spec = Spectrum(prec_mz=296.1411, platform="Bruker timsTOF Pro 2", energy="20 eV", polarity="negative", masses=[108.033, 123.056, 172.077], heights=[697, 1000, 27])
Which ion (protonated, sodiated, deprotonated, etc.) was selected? [M-H]-. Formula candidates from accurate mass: C17H19N3O2 (+2.2 ppm), C9H23N5O4S (+4.4 ppm), C11H24ClN3O4 (+9.6 ppm); 21 CHNOPSFCl formulas within 10 ppm. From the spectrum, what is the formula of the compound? C17H19N3O2. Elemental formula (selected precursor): C17H18N3O2-. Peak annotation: 123.056 C6H7N2O-, 108.033 C5H4N2O-. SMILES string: COc1ncccc1NC(=O)NC(c1ccccc1)C1CC1.
